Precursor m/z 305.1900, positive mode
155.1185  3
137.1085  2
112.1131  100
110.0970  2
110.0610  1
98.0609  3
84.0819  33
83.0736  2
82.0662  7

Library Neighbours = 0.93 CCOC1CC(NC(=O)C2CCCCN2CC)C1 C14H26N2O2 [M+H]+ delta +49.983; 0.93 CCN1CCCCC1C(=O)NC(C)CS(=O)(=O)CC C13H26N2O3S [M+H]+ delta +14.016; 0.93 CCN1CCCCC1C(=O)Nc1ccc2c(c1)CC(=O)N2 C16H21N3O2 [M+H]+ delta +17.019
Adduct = [M+H]+
Neutral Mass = 304.1821
Candidate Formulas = C14H25F5O (+0.5 ppm), C14H28N2O3S (+2.2 ppm), C19H25FO2 (-3.7 ppm), C12H25FN6S (-6.0 ppm); 14 CHNOPSFCl formulas within 10 ppm
Formula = C14H28N2O3S
Fragments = 112.1131 C7H14N+, 84.0819 C5H10N+, 82.0662 C5H8N+
Smiles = CCN1CCCCC1C(=O)NCCS(=O)(=O)C(C)(C)C
Instrument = Bruker timsTOF Pro 2
Collision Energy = 60 eV
Ccs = 171.0
